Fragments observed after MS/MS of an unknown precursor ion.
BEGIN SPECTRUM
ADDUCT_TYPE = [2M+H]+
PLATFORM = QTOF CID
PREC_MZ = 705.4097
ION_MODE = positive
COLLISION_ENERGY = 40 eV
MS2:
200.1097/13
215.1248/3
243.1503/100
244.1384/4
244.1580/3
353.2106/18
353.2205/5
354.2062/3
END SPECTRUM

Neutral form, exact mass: 352.2012. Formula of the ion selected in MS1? C38H49N12O2+. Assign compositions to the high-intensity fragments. 353.2106 C19H25N6O+; 243.1503 C15H19N2O+. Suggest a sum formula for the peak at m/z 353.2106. C19H25N6O+. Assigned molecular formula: C19H24N6O. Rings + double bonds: 11. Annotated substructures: methoxy, tertiary amine, benzene ring, indole, piperidine. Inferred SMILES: COc1ccc2[nH]cc(C3CCN(Cc4nnnn4C4CC4)CC3)c2c1.
